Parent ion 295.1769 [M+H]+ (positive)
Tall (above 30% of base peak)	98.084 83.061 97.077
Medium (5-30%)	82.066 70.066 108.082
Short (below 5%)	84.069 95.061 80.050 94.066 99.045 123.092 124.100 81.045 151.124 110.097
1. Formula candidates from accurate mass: C14H22N4O3 (+1.5 ppm), C13H26O7 (+6.0 ppm), C11H26N4O3S (-10.0 ppm); 14 CHNOPSFCl formulas within 10 ppm
2. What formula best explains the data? C14H22N4O3
3. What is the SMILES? C(C(=O)O)(C1CC1)N1CCN(Cc2noc(CC)n2)CC1
4. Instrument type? Bruker timsTOF Pro 2
5. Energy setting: 60 eV
6. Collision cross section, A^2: 171.3
